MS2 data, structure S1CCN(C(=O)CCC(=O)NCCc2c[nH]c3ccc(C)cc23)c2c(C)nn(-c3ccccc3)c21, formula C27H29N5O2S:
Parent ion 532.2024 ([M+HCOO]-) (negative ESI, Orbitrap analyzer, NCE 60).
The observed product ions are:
strong (>30%): 98.0241 230.0746
medium (5-30%): 44.9976 57.9751 204.0590
weak (<5%): 56.9798 131.0607 143.0607
